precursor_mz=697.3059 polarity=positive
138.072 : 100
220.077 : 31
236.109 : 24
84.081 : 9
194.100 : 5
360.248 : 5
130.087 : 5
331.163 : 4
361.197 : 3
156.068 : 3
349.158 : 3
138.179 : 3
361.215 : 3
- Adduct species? [2M+H]+
- Neutral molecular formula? C18H21FN2O4
- Substructure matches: carboxylic acid; amide; lactam; benzene ring; piperidine; aryl fluoride
- Molecular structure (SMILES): CN1C(=O)CC(C(=O)N2CCC(C(=O)O)CC2)C1c1ccc(F)cc1
- Compound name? 1-[2-(4-fluorophenyl)-1-methyl-5-oxopyrrolidine-3-carbonyl]piperidine-4-carboxylic acid
- Which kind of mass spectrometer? Bruker timsTOF Pro 2
- Which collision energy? 60 eV
- CCS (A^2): 259.7
